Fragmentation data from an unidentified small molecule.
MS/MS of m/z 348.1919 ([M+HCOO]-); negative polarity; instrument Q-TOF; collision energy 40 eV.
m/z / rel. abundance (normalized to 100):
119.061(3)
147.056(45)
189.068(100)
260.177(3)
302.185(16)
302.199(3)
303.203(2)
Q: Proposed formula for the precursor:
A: C18H26N3O4-
Q: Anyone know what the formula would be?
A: C17H25N3O2
Q: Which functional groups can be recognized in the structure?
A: amide, urea, benzene ring
Q: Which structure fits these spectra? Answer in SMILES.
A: CC(=O)Nc1cccc(CNC(=O)N(C)CC2CCCC2)c1
